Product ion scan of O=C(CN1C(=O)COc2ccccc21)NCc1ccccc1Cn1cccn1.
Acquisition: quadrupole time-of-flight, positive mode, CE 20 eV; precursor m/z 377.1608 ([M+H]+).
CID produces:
377.1618 999
190.0506 614
309.1238 508
162.0557 432
120.0814 386
171.0924 188
188.1188 173
121.0650 29
359.1511 24
134.0606 22
Collision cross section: 183.2
